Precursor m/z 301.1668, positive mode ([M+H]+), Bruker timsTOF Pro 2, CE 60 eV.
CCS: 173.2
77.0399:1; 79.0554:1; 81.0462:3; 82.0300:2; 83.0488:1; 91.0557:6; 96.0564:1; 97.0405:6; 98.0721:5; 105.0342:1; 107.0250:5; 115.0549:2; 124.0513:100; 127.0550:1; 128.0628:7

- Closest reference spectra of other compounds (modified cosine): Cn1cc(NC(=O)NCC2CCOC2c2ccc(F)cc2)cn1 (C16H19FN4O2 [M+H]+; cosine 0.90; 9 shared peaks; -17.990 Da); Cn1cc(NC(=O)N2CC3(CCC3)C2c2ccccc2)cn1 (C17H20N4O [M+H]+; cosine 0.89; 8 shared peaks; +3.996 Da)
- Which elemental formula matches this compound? C16H20N4O2
- Precursor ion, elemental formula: C16H21N4O2+
- Annotated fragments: 128.0628 C10H8+, 124.0513 C5H6N3O+, 91.0557 C7H7+
- SMILES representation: Cn1ncc(C(=O)NCC2CCOC2c2ccccc2)c1N
